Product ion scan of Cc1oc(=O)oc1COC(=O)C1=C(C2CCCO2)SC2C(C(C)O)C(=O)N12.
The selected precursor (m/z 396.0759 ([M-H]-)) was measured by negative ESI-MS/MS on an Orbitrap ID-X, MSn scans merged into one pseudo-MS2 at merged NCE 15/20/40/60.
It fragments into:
- over 30%: 152.017, 196.043, 266.048, 352.048
- 5 to 30%: 57.975, 90.035, 108.045, 110.007, 126.001, 134.024, 141.025, 151.981, 152.035, 153.996, 166.032, 196.007, 222.058, 240.033, 240.069, 396.074
